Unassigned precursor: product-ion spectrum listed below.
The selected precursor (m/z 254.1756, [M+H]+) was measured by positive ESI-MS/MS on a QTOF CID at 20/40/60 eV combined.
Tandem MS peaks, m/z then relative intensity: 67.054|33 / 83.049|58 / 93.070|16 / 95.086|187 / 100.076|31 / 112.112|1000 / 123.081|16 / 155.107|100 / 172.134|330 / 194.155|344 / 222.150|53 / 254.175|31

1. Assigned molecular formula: C14H23NO3
2. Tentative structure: COC(=O)C1(NC(=O)C2CCC2)CCCCCC1
3. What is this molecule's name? methyl 1-cyclobutaneamidocycloheptane-1-carboxylate
